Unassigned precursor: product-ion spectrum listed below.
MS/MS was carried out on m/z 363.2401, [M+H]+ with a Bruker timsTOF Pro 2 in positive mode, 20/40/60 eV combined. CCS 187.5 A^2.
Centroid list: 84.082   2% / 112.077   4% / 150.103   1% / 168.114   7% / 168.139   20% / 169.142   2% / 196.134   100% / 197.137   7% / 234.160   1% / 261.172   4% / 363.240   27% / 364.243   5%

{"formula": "C19H30N4O3", "smiles": "[nH]1nc(NC(=O)C2CCCN(C(=O)C(C)(C)C)C2)cc1C1CCOCC1"}
